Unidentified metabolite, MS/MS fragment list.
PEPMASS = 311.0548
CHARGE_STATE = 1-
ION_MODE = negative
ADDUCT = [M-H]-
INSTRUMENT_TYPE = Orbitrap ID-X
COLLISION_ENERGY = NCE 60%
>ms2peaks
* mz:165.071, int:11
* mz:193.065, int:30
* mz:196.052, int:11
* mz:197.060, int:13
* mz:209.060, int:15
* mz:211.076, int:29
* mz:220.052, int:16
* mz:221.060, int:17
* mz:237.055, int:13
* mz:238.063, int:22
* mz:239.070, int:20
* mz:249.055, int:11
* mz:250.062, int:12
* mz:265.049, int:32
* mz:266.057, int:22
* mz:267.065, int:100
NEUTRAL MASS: 312.0634
PRECURSOR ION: C17H11O6-
FRAGMENTS: 267.065 C16H11O4-; 266.057 C16H10O4-; 265.049 C16H9O4-
NEUTRAL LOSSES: CO2 (carbon dioxide) to 267.065, CH2O2 (formic acid (or H2O + CO)) to 265.049
FORMULA: C17H12O6
RDBE: 12
CLASS: Naphthalenecarboxylic acids and derivatives
GROUPS: carboxylic acid; phenol; benzene ring
SMILES: O=C(O)c1cc(-c2ccc(O)c(O)c2)c2cc(O)c(O)cc2c1
NAME: KS IV
